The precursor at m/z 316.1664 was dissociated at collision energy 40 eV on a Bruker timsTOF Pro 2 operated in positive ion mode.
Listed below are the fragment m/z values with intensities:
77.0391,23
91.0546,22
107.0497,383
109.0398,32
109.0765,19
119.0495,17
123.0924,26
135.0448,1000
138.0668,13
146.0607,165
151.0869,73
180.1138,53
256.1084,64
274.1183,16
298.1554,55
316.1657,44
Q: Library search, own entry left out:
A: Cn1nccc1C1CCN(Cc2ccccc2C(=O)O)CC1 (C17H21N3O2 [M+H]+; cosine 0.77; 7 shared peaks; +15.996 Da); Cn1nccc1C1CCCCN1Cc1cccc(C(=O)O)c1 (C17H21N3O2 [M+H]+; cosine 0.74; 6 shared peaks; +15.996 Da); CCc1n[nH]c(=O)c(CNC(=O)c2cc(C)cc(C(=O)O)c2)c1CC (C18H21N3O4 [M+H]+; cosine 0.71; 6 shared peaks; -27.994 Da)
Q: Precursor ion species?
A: [M+H]+
Q: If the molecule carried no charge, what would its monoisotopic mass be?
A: 315.1583
Q: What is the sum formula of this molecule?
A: C17H21N3O3
Q: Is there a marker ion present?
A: 91.0546 = benzyl/tropylium; 77.0391 = phenyl
Q: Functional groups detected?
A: carboxylic acid, amide, benzene ring, pyrazole
Q: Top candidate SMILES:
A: CC(C)c1cc(C(=O)N(C)Cc2ccc(C(=O)O)cc2)n(C)n1
